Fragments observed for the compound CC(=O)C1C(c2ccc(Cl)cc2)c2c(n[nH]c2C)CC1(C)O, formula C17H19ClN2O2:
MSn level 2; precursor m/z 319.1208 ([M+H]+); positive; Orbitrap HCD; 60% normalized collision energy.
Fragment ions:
S [above 30% of base peak]	259.1014 [C15H16ClN2+]; 147.0922 [C9H11N2+]; 142.0782 [C11H10+]; 139.0870 [C7H11N2O+]; 121.0764 [C7H9N2+]; 109.0764 [C6H9N2+]; 96.0685 [C5H8N2+]; 95.0605 [C5H7N2+]; 43.0179 [C2H3O+]
M [5-30%]	125.0156 [C7H6Cl+]; 93.0575 [C6H7N+]
